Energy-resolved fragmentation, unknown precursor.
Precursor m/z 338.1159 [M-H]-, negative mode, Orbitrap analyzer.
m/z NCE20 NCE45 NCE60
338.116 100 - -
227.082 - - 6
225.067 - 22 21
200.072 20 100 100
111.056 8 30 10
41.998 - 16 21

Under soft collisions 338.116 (C18H16N3O4-) leads; under hard collisions 200.072 (C12H10NO2-) leads.
1. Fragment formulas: 225.067 C13H9N2O2-; 200.072 C12H10NO2-; 111.056 C5H7N2O-; 41.998 CNO-
2. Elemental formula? C18H17N3O4
3. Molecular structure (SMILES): Cc1noc(NC(=O)c2c(O)c3cccc4c3n(c2=O)CCC4)c1C
